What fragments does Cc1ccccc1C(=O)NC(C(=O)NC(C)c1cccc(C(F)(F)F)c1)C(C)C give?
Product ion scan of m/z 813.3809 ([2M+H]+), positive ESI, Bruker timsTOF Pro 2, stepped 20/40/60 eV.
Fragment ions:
119.0493: 70%; 190.1237: 68%; 218.1181: 100%
